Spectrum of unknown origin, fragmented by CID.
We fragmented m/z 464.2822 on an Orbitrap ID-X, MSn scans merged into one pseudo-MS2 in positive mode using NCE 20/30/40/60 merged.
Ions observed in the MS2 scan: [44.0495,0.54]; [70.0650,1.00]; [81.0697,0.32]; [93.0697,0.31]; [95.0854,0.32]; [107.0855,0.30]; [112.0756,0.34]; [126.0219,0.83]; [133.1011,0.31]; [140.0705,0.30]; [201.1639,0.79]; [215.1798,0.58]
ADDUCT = [M+H-2H2O]+
FORMULA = C26H45NO6S
NP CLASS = Terpenoids > Steroids
SMILES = CC(CCC(=O)NCCS(=O)(=O)O)C1CCC2C3C(O)CC4CC(O)CCC4(C)C3CCC12C
